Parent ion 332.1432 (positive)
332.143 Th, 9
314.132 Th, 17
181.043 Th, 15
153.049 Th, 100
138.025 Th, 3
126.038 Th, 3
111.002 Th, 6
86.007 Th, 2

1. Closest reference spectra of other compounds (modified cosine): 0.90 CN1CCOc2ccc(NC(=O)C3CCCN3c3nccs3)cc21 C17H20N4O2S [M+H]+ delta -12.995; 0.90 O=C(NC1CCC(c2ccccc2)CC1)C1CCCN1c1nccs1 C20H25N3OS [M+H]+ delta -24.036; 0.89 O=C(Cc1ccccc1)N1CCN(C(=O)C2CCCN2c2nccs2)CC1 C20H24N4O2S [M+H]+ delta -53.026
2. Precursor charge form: [M+H]+
3. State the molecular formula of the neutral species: C17H21N3O2S
4. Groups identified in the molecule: amide, alcohol, benzene ring, pyrrolidine, thiazole
5. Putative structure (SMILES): O=C(NCC(O)Cc1ccccc1)C1CCCN1c1nccs1
6. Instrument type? Bruker timsTOF Pro 2
7. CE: stepped 20/40/60 eV
8. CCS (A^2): 177.4
